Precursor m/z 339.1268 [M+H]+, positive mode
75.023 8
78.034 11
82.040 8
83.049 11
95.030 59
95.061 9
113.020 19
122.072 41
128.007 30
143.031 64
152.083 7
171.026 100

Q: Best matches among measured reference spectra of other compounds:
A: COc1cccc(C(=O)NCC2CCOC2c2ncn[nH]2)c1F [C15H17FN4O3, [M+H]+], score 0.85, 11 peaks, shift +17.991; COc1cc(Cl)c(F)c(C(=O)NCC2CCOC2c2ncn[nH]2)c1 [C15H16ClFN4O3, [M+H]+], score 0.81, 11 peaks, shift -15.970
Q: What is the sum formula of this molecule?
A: C15H16F2N4O3
Q: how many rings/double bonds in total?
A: 9
Q: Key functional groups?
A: amide, methoxy, benzene ring, aryl fluoride
Q: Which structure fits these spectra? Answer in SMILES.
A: COc1ccc(F)c(C(=O)NCC2CCOC2c2ncn[nH]2)c1F
Q: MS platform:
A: Bruker timsTOF Pro 2
Q: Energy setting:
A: 60 eV
Q: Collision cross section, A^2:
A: 175.5
